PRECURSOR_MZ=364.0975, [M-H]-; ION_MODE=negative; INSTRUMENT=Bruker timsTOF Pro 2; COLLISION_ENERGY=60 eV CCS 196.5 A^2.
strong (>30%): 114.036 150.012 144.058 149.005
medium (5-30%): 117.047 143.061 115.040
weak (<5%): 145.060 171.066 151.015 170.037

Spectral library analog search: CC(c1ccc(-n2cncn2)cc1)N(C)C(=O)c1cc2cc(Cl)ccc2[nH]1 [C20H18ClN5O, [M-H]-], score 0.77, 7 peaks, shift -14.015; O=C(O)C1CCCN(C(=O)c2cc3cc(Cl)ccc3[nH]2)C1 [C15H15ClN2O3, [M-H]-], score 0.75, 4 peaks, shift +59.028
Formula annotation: C19H16ClN5O
What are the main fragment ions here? 150.012 C8H5ClN-, 149.005 C8H4ClN-, 143.061 C9H7N2-, 114.036 C8H4N-
Translate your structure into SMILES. CC(NC(=O)c1cc2c(Cl)cccc2[nH]1)c1ccc(-n2cncn2)cc1
